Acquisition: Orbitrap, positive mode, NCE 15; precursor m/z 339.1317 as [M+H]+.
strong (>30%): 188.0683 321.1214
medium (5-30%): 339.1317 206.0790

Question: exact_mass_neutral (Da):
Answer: 338.1242
Question: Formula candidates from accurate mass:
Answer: C8H19F4N6O2P (+0.3 ppm), C17H17F3N2O2 (+0.6 ppm), C15H28ClO2PS (+2.4 ppm), C12H18ClF3N6 (+3.2 ppm); 36 CHNOPSFCl formulas within 5 ppm
Question: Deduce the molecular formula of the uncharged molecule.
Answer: C17H17F3N2O2
Question: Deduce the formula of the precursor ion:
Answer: C17H18F3N2O2+
Question: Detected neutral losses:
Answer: H2O (water) to 321.1214
Question: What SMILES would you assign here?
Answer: Cc1ccc(NC(=O)NCC(O)c2ccc(C(F)(F)F)cc2)cc1
